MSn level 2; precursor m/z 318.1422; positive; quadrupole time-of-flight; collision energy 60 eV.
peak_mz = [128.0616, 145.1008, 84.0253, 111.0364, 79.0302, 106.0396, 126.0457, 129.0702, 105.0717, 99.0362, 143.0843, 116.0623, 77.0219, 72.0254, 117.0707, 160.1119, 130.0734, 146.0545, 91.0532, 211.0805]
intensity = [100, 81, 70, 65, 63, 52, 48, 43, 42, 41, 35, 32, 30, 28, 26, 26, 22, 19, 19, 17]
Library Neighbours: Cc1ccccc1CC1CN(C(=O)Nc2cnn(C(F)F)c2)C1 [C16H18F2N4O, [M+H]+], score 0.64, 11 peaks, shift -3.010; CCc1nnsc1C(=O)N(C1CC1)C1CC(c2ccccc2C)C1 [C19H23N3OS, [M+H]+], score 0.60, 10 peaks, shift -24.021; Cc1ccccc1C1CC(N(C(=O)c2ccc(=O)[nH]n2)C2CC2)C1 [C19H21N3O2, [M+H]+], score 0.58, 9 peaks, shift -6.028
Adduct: [M+H]+
Formula: C17H17F2N3O
Fragments: 145.1008 C11H13+, 128.0616 C5H7FN3+, 106.0396 C5H4N3+
Smiles: Cc1ccc2c(c1)C(NC(=O)c1cc(C(F)F)ncn1)CCC2
Name: 6-(difluoromethyl)-N-[(1S)-7-methyl-1,2,3,4-tetrahydronaphthalen-1-yl]pyrimidine-4-carboxamide
